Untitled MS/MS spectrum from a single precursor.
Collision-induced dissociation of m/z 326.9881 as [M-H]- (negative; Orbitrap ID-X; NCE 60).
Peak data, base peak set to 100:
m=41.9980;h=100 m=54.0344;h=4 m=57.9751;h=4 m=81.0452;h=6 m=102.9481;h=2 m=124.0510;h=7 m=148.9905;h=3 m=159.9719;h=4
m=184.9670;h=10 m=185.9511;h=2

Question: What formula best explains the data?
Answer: C12H10Cl2N4OS
Question: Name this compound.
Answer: 1-(3,5-Dichloro-phenyl)-3-(2-methyl-2H-pyrazole-3-carbonyl)-thiourea
Question: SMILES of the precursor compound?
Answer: Cn1nccc1C(=O)NC(=S)Nc1cc(Cl)cc(Cl)c1
